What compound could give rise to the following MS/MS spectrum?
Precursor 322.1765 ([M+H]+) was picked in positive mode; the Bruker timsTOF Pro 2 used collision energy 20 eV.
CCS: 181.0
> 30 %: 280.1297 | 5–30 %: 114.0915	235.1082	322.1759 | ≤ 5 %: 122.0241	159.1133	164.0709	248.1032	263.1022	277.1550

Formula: C16H23N3O4
Smiles: NC(=O)C1(COC)CCCN1C(=O)c1ccc(OC(C)C)nc1
